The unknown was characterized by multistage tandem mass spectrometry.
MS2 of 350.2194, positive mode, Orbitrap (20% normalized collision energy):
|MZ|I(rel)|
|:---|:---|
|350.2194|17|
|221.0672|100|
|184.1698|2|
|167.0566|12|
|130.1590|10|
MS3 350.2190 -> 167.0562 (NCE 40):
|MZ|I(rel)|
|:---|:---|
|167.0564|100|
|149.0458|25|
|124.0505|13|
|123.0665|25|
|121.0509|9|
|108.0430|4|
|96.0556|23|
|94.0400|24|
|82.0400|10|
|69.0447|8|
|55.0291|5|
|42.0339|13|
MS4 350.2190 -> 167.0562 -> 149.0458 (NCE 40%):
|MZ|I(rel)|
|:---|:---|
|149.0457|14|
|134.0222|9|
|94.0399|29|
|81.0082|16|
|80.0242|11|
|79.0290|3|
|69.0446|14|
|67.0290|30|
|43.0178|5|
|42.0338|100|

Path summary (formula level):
C17H28N5O3+ -(C11H21NO)-> C6H7N4O2+ -(H2O)-> C6H5N4O+
What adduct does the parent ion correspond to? [M+H]+. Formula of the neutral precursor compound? C17H27N5O3. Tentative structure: CC(C)CN(CC(C)C)C(=O)CCn1c(=O)c2[nH]cnc2n(C)c1=O.
